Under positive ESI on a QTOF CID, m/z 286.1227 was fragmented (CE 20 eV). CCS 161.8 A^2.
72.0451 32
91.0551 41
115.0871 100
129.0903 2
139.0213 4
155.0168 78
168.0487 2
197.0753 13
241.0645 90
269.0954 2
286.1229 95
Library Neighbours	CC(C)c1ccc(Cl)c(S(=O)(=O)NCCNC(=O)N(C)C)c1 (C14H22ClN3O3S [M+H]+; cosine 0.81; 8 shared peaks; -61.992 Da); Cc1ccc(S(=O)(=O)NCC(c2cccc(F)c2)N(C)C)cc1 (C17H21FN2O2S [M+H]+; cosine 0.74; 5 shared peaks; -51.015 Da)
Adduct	[M+H]+
Candidate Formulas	C10H13F2N7O (+1.6 ppm), C12H19N3O3S (+2.5 ppm), C10H24NO4PS (-3.3 ppm); 28 CHNOPSFCl formulas within 10 ppm
Formula	C12H19N3O3S
Fragments	241.0645 C10H13N2O3S+, 155.0168 C7H7O2S+, 115.0871 C5H11N2O+, 91.0551 C7H7+, 72.0451 C3H6NO+
Neutral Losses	C2H7N (dimethylamine or ethylamine) to 241.0645
Rdbe	5
Smiles	Cc1ccccc1S(=O)(=O)NCCNC(=O)N(C)C
